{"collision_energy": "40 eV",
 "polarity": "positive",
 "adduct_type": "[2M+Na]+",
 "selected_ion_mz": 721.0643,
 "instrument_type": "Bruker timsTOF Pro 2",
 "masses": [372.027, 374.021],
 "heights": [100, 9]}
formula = C12H13F2N3O3S2
